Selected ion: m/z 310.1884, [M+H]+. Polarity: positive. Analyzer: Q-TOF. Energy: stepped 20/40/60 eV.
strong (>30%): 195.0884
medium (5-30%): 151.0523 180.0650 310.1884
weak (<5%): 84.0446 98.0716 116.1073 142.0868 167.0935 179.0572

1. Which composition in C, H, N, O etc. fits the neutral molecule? C14H23N5O3
2. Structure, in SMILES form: COc1ncnc(N(C)C)c1NC(=O)N1CC(C)OC(C)C1
